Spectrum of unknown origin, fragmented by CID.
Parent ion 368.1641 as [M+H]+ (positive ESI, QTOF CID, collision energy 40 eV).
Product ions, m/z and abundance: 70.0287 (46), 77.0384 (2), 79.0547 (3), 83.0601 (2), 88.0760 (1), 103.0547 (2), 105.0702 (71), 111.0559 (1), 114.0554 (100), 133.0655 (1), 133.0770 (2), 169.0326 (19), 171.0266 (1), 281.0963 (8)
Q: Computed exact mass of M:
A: 367.1566
Q: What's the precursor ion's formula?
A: C17H26N3O4S+
Q: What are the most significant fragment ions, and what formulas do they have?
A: 281.0963 C13H17N2O3S+, 169.0326 C8H9O2S+, 114.0554 C5H8NO2+, 105.0702 C8H9+, 70.0287 C3H4NO+
Q: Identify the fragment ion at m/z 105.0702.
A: C8H9+
Q: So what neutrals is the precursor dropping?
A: C4H9NO (morpholine) to 281.0963
Q: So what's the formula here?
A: C17H25N3O4S
Q: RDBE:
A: 7
Q: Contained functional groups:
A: sulfonamide, urea, benzene ring, piperazine, morpholine
Q: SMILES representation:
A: O=S(=O)(c1ccc(C)cc1C)N1CCN(C(=O)N2CCOCC2)CC1
